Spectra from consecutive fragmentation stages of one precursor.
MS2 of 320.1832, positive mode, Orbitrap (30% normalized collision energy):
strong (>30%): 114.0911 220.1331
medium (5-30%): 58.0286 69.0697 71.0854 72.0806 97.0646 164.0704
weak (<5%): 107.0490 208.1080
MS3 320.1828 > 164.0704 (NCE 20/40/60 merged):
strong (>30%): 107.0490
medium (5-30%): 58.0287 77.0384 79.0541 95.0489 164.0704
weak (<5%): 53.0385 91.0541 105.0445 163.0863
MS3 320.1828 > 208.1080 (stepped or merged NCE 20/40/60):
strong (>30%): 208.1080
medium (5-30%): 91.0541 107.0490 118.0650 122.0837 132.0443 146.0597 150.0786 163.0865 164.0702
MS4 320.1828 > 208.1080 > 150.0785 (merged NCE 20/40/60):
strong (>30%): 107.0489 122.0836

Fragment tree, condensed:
C14H22N7O2+ -(C5H12N6)-> C9H10NO2+
ADDUCT	[M+H]+
FORMULA	C14H21N7O2
SMILES	CC(C)(C)NC(=O)COc1ccc(CNn2nnnc2N)cc1
